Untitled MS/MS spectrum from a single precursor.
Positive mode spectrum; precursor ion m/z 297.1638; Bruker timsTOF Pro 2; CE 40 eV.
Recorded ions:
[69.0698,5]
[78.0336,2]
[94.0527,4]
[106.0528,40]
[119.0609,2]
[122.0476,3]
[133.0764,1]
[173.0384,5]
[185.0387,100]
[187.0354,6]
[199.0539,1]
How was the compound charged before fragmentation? [M+H]+. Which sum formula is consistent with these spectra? C15H24N2O2S. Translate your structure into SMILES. c1(S(C)(=O)=O)ccc(N2CC(C(C)C)C2C(C)C)nc1.
